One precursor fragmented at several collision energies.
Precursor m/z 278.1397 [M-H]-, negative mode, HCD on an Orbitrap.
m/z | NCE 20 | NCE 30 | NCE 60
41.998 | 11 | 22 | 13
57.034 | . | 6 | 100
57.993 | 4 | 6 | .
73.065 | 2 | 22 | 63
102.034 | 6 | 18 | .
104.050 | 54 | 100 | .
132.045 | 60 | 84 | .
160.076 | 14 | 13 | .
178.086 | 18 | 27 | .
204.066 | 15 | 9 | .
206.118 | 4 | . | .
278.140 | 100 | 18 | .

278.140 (C15H20NO4-) rules the low-energy spectrum, and 57.034 (C3H5O-) rules the high-energy one.
FRAGMENTS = 204.066 C11H10NO3-; 178.086 C10H12NO2-; 160.076 C10H10NO-; 132.045 C8H6NO-; 104.050 C7H6N-; 102.034 C7H4N-; 73.065 C4H9O-; 57.034 C3H5O-
FORMULA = C15H21NO4
SMILES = CC(C)(C)OC(=O)N(CCC(=O)O)Cc1ccccc1
